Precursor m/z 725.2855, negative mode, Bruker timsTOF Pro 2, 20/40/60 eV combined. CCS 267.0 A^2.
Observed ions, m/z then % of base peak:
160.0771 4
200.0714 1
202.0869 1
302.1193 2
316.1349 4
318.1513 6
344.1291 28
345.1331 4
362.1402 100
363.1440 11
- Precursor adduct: [2M-H]-
- Formula: C22H21NO4
- Precursor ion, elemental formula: C44H41N2O8-
- Connectivity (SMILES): CC(NC(=O)CC1(C(=O)O)Cc2ccccc2C1)c1cc2ccccc2o1
